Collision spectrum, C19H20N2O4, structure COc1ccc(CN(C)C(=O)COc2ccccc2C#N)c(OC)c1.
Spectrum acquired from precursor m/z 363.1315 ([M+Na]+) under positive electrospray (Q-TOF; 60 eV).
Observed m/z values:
ions <- data.frame(productMz = c(65.0391, 77.0389, 78.0466, 91.0541, 93.0706, 121.0654, 151.0753),
  y = c(2, 21, 5, 35, 2, 100, 25))
Collision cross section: 188.9
